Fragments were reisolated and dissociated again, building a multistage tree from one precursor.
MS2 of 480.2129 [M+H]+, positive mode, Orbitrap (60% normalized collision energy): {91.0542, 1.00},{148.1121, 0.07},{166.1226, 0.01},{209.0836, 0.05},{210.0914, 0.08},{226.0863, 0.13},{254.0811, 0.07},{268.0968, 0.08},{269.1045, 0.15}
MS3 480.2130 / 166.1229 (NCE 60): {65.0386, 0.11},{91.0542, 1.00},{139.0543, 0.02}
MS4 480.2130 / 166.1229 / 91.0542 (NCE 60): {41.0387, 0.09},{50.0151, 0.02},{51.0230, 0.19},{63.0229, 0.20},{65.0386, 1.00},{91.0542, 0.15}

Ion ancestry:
C26H30N3O6+, minus C16H14N2O5 gives C10H16NO+, minus C3H9NO gives C7H7+
formula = C26H29N3O6
name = Nicardipine
smiles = COC(=O)C1=C(C)NC(C)=C(C(=O)OCCN(C)Cc2ccccc2)C1c1cccc([N+](=O)[O-])c1
